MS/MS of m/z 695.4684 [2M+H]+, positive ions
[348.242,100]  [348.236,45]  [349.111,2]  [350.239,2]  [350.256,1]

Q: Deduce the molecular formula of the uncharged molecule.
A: C18H29N5O2
Q: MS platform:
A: Bruker timsTOF Pro 2
Q: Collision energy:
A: 20 eV
Q: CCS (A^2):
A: 270.2
